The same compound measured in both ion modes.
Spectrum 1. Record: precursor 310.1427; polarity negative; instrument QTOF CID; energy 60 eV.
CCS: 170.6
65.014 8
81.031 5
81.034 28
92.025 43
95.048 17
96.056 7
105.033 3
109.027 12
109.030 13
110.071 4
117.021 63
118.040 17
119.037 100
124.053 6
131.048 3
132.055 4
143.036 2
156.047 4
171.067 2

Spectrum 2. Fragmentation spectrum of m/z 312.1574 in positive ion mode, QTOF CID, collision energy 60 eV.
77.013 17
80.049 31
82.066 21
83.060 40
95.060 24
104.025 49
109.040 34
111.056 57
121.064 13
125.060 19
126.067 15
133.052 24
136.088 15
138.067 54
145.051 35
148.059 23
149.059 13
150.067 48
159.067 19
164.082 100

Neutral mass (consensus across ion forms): 311.1500 from 310.1427 as [M-H]-; 311.1501 from 312.1574 as [M+H]+
What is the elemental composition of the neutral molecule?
C15H17N7O
Main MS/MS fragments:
from the [M+H]+ precursor, 164.082 C8H10N3O+, 150.067 C7H8N3O+, 138.067 C6H8N3O+, 111.056 C5H7N2O+, 104.025 C5H2N3+
Best-matching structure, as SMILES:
N#Cc1cnc(NC2CCCN(c3nccn(C)c3=O)C2)cn1
